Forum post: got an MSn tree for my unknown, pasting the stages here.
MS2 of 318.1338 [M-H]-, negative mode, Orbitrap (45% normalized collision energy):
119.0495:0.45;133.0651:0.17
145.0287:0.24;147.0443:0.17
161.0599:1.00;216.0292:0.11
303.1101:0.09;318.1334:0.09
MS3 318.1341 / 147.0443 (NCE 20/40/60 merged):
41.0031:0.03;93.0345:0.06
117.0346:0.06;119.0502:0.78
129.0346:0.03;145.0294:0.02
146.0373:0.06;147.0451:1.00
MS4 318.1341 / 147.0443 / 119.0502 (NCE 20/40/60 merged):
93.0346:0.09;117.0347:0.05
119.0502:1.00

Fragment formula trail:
C17H20NO5-, minus C8H13NO3 gives C9H7O2-, minus CO gives C8H7O-
Q: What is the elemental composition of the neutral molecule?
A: C17H21NO5
Q: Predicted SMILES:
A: CCOCCCN1C(=O)C(O)=C(C(C)=O)C1c1ccc(O)cc1
